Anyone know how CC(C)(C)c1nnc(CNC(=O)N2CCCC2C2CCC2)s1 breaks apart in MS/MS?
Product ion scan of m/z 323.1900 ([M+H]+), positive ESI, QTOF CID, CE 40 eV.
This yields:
strong (>30%): 109.102 127.058 152.108 198.070
medium (5-30%): 93.071 124.113 126.129 134.097
Ion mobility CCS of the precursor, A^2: 183.4
